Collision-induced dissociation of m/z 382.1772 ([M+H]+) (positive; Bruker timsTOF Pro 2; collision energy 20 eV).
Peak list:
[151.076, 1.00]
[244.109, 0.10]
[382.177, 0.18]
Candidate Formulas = C14H20F5N7 (-0.3 ppm), C21H23N3O4 (+2.8 ppm), C13H24F5N3O4 (+3.2 ppm), C18H27ClF3NO2 (+4.4 ppm); 76 CHNOPSFCl formulas within 10 ppm
Formula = C21H23N3O4
Fragments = 244.109 C13H14N3O2+, 151.076 C9H11O2+
Groups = methoxy, benzene ring
Smiles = CCOc1ccc(-n2ccnc(NCc3ccc(OC)c(OC)c3)c2=O)cc1
